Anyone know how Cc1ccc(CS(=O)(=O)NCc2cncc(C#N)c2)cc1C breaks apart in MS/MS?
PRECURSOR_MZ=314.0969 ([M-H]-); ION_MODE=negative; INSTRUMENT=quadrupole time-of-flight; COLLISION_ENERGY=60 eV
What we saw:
Mid-size peaks [5–30 %]: 77.9632
Big peaks [> 30 %]: 103.0298	63.9610
